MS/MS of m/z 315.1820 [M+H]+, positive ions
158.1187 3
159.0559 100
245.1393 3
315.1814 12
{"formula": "C17H22N4O2", "fragments": "245.1393 C13H17N4O+, 159.0559 C9H7N2O+", "smiles": "Cc1c(C(=O)NC2CCN(C(=O)C(C)C)C2)ccc2[nH]ncc12", "instrument": "Bruker timsTOF Pro 2", "collision_energy": "20 eV", "ccs": "179.3"}
